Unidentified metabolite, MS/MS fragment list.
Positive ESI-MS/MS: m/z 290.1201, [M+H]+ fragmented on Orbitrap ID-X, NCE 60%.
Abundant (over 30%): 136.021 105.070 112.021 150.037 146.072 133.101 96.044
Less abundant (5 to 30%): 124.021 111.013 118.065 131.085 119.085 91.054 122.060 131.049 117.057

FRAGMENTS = 150.037 C8H8NS+; 146.072 C10H10O+; 136.021 C7H6NS+; 133.101 C10H13+; 124.021 C6H6NS+; 112.021 C5H6NS+; 111.013 C5H5NS+; 105.070 C8H9+
FORMULA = C16H19NO2S
SMILES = Cc1cccc(C)c1OCC(O)CSc1ccccn1
